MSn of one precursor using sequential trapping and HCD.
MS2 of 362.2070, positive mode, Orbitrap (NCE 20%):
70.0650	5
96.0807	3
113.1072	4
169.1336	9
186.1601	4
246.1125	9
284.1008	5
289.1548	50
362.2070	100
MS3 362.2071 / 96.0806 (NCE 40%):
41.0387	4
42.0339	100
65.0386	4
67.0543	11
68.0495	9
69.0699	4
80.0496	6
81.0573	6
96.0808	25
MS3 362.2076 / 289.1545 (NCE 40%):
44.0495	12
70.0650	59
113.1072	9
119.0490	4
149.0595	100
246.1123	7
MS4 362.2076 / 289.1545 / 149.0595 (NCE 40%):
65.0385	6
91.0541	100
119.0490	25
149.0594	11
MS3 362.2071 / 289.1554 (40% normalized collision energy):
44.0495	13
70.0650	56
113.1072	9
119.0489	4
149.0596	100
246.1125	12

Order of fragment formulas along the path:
C19H28N3O4+, minus C13H18N2O4 gives C6H10N+
C19H28N3O4+, minus C3H7NO gives C16H21N2O3+, minus C7H12N2O gives C9H9O2+
- How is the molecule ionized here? [M+H]+
- Based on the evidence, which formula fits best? C19H27N3O4
- Proposed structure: c1(C(C)C(=O)NC2CCN(CC(=O)N(C)C)CC2)ccc2c(c1)OCO2
